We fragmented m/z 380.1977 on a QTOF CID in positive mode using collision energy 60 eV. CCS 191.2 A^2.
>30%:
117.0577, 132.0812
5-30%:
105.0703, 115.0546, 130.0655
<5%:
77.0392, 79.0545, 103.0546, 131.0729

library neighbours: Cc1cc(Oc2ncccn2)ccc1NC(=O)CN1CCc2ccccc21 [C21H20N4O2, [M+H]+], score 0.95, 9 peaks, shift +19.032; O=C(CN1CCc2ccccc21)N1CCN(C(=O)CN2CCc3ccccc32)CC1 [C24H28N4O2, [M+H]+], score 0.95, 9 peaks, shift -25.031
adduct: [M+H]+
neutral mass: 379.1896
candidate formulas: C22H25N3O3 (+2.2 ppm), C12H23F2N9O3 (+3.2 ppm), C17H26ClN7O (+4.4 ppm), C16H26N7O2P (+4.9 ppm), C11H25N9O6 (-6.2 ppm); 58 CHNOPSFCl formulas within 10 ppm
formula: C22H25N3O3
fragments: 132.0812 C9H10N+; 117.0577 C8H7N+; 115.0546 C9H7+
smiles: COc1cccc(C(=O)N2CCN(C(=O)CN3CCc4ccccc43)CC2)c1
